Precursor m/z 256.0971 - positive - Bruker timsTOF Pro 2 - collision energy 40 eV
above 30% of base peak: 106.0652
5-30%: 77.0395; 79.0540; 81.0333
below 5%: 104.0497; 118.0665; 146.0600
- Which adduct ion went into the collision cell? [M+H-NH3]+
- Which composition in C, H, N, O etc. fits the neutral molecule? C15H16N2O3
- What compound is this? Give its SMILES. NC(=O)C(NC(=O)CCc1ccco1)c1ccccc1
